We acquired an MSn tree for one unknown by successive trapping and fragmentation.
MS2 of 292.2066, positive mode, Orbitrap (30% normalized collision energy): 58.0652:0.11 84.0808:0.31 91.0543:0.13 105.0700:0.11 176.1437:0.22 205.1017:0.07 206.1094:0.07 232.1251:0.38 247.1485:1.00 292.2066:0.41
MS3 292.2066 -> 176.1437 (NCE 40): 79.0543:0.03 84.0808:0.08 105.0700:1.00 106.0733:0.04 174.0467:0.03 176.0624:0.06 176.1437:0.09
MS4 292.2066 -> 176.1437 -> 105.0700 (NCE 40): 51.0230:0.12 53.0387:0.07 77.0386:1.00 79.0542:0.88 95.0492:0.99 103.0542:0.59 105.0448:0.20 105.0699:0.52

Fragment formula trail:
C21H26N+ -(C9H8)-> C12H18N+ -(C4H9N)-> C8H9+
1. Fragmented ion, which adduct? [M+H]+
2. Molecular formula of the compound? C21H25N
3. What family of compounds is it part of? Anthracenes
4. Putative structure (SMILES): CN(C)CCC=C1c2ccccc2C(C)(C)c2ccccc21
5. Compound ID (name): Melitracen
